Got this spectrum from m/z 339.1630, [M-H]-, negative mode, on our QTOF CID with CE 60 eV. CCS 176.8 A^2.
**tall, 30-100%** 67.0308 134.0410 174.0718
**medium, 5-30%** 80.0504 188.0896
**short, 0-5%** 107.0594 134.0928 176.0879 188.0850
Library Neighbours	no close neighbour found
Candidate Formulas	C19H21FN4O (+1.0 ppm), C12H29N4O3PS (+1.4 ppm), C11H22F2N6O4 (+9.5 ppm); 43 CHNOPSFCl formulas within 10 ppm
Formula	C19H21FN4O
Fragments	188.0896 C12H11FN-; 176.0879 C11H11FN-; 174.0718 C11H9FN-; 134.0410 C8H5FN-; 80.0504 C5H6N-
Smiles	CC(C)(CNC(=O)c1ccnn1C1CC1)c1c[nH]c2cc(F)ccc12
